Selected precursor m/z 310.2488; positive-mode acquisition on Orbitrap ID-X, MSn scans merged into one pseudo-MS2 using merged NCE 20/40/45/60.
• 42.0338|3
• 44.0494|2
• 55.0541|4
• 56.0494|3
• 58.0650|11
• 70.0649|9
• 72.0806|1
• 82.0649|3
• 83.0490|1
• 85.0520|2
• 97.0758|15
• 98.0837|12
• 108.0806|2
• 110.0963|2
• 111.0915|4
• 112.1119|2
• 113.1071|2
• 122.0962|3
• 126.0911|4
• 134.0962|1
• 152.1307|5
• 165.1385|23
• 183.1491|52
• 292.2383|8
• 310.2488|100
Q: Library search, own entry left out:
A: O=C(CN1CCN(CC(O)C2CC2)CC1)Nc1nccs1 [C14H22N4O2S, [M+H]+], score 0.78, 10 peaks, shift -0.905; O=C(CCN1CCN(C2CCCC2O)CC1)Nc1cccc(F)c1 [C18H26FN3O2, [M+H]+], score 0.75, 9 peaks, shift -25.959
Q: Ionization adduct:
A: [M+H]+
Q: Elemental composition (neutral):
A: C17H31N3O2
Q: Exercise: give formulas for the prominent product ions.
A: 183.1491 C10H19N2O+; 165.1385 C10H17N2+; 98.0837 C5H10N2+; 97.0758 C5H9N2+; 58.0650 C3H8N+
Q: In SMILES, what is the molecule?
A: O=C(CN1CCN(CC(O)C2CC2)CC1)N1CCCCCC1
